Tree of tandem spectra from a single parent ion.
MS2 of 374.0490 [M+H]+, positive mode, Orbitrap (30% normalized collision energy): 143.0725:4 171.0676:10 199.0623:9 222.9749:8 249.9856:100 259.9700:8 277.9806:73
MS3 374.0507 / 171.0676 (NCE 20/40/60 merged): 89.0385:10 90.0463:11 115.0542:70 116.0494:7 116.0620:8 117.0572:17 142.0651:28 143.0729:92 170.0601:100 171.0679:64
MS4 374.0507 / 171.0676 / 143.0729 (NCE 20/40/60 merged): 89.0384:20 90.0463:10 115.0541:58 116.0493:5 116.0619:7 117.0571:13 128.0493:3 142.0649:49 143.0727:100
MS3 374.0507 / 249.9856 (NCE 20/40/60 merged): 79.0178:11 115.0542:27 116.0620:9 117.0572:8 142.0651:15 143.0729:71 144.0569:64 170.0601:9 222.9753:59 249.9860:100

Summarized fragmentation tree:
C17H17BrN3O2+, minus C6H8BrN2O gives C11H9NO+, minus CO gives C10H9N+
C17H17BrN3O2+, minus C6H8N2O gives C11H9BrNO+
Formula: C17H16BrN3O2
Smiles: Cc1cc(C)n(Cc2ccc(C(=O)Nc3cccc(Br)c3)o2)n1
